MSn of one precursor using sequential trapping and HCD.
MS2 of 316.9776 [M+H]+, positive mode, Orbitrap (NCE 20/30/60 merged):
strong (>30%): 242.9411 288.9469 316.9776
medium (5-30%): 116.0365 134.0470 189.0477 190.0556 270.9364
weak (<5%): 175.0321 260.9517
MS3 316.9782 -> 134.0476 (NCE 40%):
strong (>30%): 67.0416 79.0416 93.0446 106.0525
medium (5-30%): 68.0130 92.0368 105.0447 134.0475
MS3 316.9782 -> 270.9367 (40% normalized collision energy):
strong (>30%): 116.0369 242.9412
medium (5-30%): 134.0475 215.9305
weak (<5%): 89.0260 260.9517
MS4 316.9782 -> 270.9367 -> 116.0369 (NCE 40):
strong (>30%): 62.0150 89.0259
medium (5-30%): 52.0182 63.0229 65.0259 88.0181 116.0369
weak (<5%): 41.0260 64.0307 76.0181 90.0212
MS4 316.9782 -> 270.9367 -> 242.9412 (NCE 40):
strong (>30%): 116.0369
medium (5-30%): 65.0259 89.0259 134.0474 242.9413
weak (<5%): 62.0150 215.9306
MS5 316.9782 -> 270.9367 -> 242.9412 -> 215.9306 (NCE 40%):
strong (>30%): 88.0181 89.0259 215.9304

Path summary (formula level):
C10H10IN2O2+ -(C3H4IO)-> C7H6N2O+
C10H10IN2O2+ -(C2H6O)-> C8H4IN2O+ -(CIO)-> C7H4N2+
C10H10IN2O2+ -(C2H6O)-> C8H4IN2O+ -(CO)-> C7H4IN2+ -(CHN)-> C6H3IN+
Assigned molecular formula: C10H9IN2O2. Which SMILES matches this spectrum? CCOC(=O)c1cccn2c(I)cnc12.
